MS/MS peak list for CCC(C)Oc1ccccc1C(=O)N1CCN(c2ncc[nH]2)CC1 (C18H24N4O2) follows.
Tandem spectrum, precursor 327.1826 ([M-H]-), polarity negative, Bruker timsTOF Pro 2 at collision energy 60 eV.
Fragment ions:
81.0320 65
93.0350 905
107.0495 90
108.0577 999
135.0477 103
136.0397 116
151.0995 94
162.0559 229
